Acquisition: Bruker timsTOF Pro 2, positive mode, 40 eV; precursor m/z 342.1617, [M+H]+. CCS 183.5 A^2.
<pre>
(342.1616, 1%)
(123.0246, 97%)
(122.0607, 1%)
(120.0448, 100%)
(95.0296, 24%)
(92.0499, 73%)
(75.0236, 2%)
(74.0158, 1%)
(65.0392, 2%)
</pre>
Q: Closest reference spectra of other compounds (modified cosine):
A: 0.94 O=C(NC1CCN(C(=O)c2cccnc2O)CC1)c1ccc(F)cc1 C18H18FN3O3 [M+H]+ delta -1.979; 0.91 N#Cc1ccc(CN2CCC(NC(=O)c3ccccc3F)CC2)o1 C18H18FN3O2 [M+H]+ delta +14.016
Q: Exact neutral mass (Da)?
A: 341.1540
Q: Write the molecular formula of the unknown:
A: C19H20FN3O2
Q: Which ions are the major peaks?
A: 123.0246 C7H4FO+; 120.0448 C7H6NO+; 92.0499 C6H6N+
Q: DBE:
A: 11
Q: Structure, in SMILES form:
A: Cc1cncc(C(=O)N2CCCN(C(=O)c3cccc(F)c3)CC2)c1
